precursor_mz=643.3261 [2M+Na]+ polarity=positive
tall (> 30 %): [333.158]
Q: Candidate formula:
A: C19H22N2O2
Q: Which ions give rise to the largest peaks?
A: 333.158 C19H22N2NaO2+
Q: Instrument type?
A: Bruker timsTOF Pro 2
Q: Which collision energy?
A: 60 eV
Q: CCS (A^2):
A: 252.6
